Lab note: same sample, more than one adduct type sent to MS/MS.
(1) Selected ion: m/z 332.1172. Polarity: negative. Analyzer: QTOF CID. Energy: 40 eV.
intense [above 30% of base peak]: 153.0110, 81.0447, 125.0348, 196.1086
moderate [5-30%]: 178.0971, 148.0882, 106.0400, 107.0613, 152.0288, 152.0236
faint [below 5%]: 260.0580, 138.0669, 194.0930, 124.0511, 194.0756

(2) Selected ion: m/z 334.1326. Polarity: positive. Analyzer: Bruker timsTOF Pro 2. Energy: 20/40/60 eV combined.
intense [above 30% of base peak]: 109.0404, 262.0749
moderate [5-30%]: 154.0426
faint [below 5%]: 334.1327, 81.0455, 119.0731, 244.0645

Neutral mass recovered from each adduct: 333.1245 from 332.1172 as [M-H]-; 333.1253 from 334.1326 as [M+H]+.
Top-ranked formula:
C17H20ClN3O2
Fragment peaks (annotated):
from the [M+H]+ precursor, 262.0749 C13H13ClN3O+; 154.0426 C8H9ClN+; 109.0404 C5H5N2O+
Molecular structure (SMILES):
Cc1[nH]cnc1C(=O)N1CC(c2cccc(Cl)c2)OCC1(C)C
So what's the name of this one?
2-(3-chlorophenyl)-5,5-dimethyl-4-(5-methyl-1H-imidazole-4-carbonyl)morpholine
